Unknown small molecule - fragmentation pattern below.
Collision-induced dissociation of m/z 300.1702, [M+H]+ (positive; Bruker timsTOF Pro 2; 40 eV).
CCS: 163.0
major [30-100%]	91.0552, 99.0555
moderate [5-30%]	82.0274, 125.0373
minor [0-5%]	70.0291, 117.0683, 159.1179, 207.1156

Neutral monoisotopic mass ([M+H]+): 300.1702 - 1.0073 = 299.1629 Da
Mass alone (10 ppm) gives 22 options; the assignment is C17H21N3O2, error -1.5 ppm, RDBE 9.
Key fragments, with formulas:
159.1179 C12H15+, loss of C5H7N3O2
117.0683 C9H9+, loss of C8H13N3O2
99.0555 C4H7N2O+, loss of C13H15NO
91.0552 C7H7+, loss of C10H15N3O2; benzyl/tropylium
82.0274 C4H4NO+, loss of C13H18N2O
70.0291 C3H4NO+, loss of C14H18N2O
Fragment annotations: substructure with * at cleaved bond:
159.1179 *C1(Cc2ccccc2)CCCC1
99.0555 *NCc1ccon1
91.0552 *Cc1ccccc1
82.0274 *Cc1ccon1
With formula C17H21N3O2, the structure that explains the spectrum is c1(CNC(=O)NC2(Cc3ccccc3)CCCC2)ccon1.
